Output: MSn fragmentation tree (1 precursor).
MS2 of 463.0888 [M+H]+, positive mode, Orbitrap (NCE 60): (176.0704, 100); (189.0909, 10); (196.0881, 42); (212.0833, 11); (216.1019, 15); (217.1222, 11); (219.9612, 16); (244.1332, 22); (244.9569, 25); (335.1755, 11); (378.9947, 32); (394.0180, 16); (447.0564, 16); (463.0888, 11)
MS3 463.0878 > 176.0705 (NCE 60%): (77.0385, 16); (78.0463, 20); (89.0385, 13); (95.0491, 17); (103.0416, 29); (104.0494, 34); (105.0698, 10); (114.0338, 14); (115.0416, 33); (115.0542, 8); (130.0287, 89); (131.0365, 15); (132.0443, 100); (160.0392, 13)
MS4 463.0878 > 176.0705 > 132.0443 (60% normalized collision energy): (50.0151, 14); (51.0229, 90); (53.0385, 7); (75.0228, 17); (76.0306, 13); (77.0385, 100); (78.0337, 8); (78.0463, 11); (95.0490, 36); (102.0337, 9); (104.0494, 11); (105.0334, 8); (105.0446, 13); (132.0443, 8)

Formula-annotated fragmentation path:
C21H24IN2O2+ -(C11H14IN)-> C10H10NO2+ -(C2H4O)-> C8H6NO+
- What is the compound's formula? C21H23IN2O2
- SMILES: COc1cc2c(cc1OC)C(Nc1ccc(I)cc1)=NC1(CCCC1)C2
